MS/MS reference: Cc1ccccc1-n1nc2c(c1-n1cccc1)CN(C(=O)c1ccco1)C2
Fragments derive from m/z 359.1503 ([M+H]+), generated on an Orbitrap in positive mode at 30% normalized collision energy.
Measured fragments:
95.0126|50.3
131.0600|2.4
169.0759|3.6
183.0917|2.2
209.1074|8.7
219.0920|3.8
221.1071|6.4
233.0946|2.8
235.1106|3.3
236.1182|100.0
248.1182|40.0
266.1289|4.9
291.1240|4.1
292.1083|15.2
316.1447|4.2
359.1498|47.9
